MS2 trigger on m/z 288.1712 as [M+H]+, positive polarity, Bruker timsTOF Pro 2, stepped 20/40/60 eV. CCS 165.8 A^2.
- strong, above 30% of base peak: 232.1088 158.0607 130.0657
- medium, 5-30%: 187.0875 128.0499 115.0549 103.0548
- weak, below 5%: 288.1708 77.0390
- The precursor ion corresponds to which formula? C16H22N3O2+
- Annotated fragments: 232.1088 C12H14N3O2+; 187.0875 C11H11N2O+; 158.0607 C10H8NO+; 130.0657 C9H8N+; 128.0499 C9H6N+
- What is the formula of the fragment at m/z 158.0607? C10H8NO+
- Losses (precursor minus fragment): C4H8 (butene) to 232.1088
- Hallmark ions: 77.0390 = phenyl
- Which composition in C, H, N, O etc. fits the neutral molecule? C16H21N3O2
- Give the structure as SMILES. CC(C)(C)N(CC(N)=O)Cc1cc2ccccc2[nH]c1=O
